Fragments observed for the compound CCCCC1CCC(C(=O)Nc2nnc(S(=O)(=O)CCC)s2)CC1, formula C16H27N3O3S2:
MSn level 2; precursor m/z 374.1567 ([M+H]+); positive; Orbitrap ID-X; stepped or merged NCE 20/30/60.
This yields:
55.054 432 (C4H7+); 83.085 689 (C6H11+); 147.963 276 (C2H2N3OS2+)
208.020 999 (C5H10N3O2S2+)
